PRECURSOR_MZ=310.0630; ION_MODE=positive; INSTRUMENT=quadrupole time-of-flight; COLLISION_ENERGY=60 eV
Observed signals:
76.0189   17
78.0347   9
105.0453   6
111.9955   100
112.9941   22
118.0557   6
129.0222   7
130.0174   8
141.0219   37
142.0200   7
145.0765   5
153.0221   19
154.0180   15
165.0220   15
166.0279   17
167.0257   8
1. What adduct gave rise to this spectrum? [M+H]+
2. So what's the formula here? C13H13Cl2N5
3. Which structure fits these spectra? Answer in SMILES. Clc1cnc(NC2CCN(c3ncccc3Cl)C2)nc1
4. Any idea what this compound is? 5-chloro-N-[1-(3-chloropyridin-2-yl)pyrrolidin-3-yl]pyrimidin-2-amine
